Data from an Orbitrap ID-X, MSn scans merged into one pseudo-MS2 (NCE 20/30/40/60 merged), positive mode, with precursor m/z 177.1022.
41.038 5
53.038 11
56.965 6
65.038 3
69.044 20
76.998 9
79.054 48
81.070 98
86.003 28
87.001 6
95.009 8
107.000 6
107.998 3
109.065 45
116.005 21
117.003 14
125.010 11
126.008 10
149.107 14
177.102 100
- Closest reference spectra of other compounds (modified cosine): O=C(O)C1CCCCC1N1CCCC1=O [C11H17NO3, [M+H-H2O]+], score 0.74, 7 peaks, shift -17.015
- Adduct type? [M+H-H2O]+
- Formula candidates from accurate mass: C10H14N2O2 (-0.2 ppm), C5H15ClN6 (+4.2 ppm)
- What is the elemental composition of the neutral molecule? C10H14N2O2
- What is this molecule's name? 2-(1H-pyrazol-1-yl)cyclohexane-1-carboxylic acid
- Candidate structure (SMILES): O=C(O)C1CCCCC1n1cccn1
